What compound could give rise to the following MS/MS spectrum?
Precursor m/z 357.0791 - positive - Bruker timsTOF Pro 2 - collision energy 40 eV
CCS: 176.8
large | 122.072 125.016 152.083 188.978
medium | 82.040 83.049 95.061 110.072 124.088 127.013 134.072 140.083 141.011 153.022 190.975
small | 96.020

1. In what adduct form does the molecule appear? [M+H]+
2. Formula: C14H17ClN4O3S
3. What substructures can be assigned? sulfonamide; benzene ring; aryl chloride
4. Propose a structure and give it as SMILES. c1n[nH]c(C2OCCC2CNS(=O)(=O)c2ccc(C)cc2Cl)n1
